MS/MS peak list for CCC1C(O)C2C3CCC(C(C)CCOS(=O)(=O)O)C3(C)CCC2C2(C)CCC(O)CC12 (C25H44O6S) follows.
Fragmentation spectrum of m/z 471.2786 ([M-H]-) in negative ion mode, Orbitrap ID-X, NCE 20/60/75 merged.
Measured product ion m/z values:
96.9595 <100> "HO4S-"
471.2766 <89> "C25H43O6S-"
79.9569 <5> "O3S-"
